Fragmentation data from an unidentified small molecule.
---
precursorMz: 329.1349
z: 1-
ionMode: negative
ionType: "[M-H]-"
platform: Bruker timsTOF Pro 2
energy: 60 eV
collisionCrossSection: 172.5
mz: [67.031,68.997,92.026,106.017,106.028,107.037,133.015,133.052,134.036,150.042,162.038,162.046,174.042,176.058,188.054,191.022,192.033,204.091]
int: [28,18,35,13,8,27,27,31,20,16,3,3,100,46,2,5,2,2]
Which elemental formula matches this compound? C13H17F3N6O. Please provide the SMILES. CC1CN(CC(F)(F)F)CCN(c2nc(=O)c3cn[nH]c3[nH]2)C1.
